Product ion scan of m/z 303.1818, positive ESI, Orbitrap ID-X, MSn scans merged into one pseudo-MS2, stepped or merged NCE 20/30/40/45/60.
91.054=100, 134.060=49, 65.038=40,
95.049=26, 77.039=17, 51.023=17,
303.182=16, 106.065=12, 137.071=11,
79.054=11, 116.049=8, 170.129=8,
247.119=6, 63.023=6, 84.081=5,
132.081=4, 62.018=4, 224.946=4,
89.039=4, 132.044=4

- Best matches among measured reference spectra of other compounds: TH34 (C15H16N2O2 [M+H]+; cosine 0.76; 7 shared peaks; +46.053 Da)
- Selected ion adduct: [M+H]+
- Assigned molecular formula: C16H22N4O2
- Fragmentation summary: 134.060 C8H8NO+, 91.054 C7H7+, 65.038 C5H5+
- Inferred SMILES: CNc1ccccc1C(=O)N1CCC(N2CCNC2=O)CC1
